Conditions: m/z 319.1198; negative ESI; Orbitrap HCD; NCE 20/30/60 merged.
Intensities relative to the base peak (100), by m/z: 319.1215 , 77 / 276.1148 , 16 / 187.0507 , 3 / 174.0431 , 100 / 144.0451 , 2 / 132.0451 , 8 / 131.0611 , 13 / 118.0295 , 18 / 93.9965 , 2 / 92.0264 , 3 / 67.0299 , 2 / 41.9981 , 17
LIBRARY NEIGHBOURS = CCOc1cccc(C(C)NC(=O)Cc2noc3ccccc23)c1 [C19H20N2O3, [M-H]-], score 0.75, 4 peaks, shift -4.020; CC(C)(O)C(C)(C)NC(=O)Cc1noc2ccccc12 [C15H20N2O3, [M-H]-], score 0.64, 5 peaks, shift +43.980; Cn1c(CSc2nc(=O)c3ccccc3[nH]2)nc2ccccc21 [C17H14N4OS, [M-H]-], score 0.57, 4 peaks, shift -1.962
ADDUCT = [M-H]-
CANDIDATE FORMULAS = C18H16N4O2 (-0.8 ppm), C9H18FN8O2P (-1.1 ppm), C15H25FO2S2 (-2.9 ppm), C11H22F2O8 (-3.7 ppm), C13H24F4S2 (+4.8 ppm); 27 CHNOPSFCl formulas within 5 ppm
FORMULA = C18H16N4O2
PRECURSOR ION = C18H15N4O2-
FRAGMENTS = 174.0431 C9H6N2O2-, 132.0451 C8H6NO-, 131.0611 C8H7N2-, 118.0295 C7H4NO-, 41.9981 CNO-
DIAGNOSTIC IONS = 41.9981 = cyanate
SMILES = Cn1c(CNC(=O)Cc2noc3ccccc23)nc2ccccc21
